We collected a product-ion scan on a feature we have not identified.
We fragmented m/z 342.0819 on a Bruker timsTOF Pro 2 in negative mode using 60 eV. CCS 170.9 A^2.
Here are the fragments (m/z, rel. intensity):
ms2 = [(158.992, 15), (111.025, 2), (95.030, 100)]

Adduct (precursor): [M-H]-
Suggest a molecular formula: C15H18FNO5S
Output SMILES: CC(CS(=O)(=O)c1ccc(F)cc1)C(=O)N1CCC(C(=O)O)C1
